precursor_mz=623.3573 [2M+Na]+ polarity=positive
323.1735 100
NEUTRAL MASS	300.1838
FORMULA	C18H24N2O2
FRAGMENTS	323.1735 C18H24N2NaO2+
INSTRUMENT	Bruker timsTOF Pro 2
COLLISION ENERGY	stepped 20/40/60 eV
CCS	247.9
